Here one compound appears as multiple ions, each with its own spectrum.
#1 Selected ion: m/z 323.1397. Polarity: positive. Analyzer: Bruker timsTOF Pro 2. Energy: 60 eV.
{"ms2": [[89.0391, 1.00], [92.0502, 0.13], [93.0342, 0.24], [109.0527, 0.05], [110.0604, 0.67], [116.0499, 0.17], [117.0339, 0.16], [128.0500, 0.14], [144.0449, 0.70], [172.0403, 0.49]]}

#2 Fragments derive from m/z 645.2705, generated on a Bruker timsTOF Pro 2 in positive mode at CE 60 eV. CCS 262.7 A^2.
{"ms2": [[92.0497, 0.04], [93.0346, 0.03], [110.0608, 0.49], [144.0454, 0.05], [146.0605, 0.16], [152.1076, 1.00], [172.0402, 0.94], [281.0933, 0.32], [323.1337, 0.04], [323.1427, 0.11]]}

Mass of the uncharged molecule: 322.1324 from 323.1397 as [M+H]+; 322.1316 from 645.2705 as [2M+H]+.
1. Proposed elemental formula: C19H18N2O3
2. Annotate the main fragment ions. from the [M+H]+ precursor, 172.0403 C10H6NO2+, 144.0449 C9H6NO+, 110.0604 C6H8NO+, 93.0342 C6H5O+, 89.0391 C7H5+
3. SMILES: CCCOc1cccc(NC(=O)c2c[nH]c(=O)c3ccccc23)c1
4. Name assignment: 1-oxo-N-(3-propoxyphenyl)-1,2-dihydroisoquinoline-4-carboxamide
